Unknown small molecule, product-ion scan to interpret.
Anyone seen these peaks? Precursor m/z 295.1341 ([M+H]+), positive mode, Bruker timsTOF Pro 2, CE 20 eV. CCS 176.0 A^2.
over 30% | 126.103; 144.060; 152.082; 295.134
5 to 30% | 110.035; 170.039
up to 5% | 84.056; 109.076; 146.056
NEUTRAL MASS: 294.1263
PRECURSOR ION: C12H19N6OS+
FRAGMENTS: 152.082 C7H10N3O+; 144.060 C5H10N3S+; 126.103 C6H12N3+
FORMULA: C12H18N6OS
RDBE: 7
GROUPS: urea; pyrazole
SMILES: CCCc1nnc(NC(=O)Nc2cnn(CCC)c2)s1
